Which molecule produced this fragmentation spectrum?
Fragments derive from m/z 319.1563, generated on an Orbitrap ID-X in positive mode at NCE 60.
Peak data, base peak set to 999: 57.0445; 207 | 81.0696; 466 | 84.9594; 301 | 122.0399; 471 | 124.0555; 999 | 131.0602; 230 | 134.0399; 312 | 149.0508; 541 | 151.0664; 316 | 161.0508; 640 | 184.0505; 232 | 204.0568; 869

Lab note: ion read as [M+H]+, so M = 319.1563 - 1.0073 = 318.1490 Da.
Formula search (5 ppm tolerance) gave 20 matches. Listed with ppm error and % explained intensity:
C16H19FN4O2 -0.6 ppm, 95%
C11H20ClFN8 +2.1 ppm, 64%
C9H19FN10S -2.7 ppm, 63%
C9H16F2N10O +4.3 ppm, 83%
Note: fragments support C16H19FN4O2 best. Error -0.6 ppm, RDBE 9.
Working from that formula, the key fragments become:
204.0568 C10H7FN3O+, loss of C6H13NO
184.0505 C10H6N3O+, loss of C6H14FNO
161.0508 C9H6FN2+, loss of C7H14N2O2
81.0696 C6H9+, loss of C10H11FN4O2
57.0445 C2H5N2+, loss of C14H15FN2O2
The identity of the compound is O=C(Nc1cnn(-c2ccccc2F)c1)NC1CCC(O)CC1, formula C16H19FN4O2.
